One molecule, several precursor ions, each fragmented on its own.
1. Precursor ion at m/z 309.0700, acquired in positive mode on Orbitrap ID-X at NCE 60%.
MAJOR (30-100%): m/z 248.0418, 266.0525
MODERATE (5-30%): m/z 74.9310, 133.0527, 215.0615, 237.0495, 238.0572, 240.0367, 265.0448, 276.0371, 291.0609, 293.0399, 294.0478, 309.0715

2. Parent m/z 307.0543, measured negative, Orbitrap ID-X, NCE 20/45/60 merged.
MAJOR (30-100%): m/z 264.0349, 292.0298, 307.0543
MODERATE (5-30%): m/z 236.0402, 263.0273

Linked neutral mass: 308.0627 from 309.0700 as [M+H]+, 308.0616 from 307.0543 as [M-H]-
Assigned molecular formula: C17H12N2O2S. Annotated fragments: from the [M+H]+ precursor, 294.0478 C16H10N2O2S+; 293.0399 C16H9N2O2S+; 276.0371 C16H8N2OS+; 266.0525 C15H10N2OS+; 248.0418 C15H8N2S+. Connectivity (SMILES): COc1cccc(-c2cc(-c3cccs3)c(C#N)c(=O)[nH]2)c1.
